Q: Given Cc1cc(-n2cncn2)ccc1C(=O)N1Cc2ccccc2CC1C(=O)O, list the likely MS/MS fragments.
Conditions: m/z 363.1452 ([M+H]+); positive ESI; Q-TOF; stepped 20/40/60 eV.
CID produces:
Large (> 30 %) at m/z 363.147 [C20H19N4O3+].
Medium (5–30 %) at m/z 131.062 158.072 [C9H8N3+] 159.069 [C8H7N4+] 160.086 186.067 [C10H8N3O+] 204.078 319.156 [C19H19N4O+].
Small (≤ 5 %) at m/z 89.040 [C7H5+] 104.051 [C7H6N+] 115.056 [C9H7+] 132.052 142.066 [C10H8N+] 188.083 [C10H10N3O+] 215.094 [C11H11N4O+] 335.151 [C19H19N4O2+].
